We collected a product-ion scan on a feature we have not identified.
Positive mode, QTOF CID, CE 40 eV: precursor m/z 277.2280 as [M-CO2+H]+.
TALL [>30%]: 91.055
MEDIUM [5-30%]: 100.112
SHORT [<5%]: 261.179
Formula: C18H28N2O3
Detected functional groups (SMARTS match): amide; methoxy; secondary amine; benzene ring
Compound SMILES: COc1ccc(C(C)NCC(=O)N2CCCCCC2)c(OC)c1
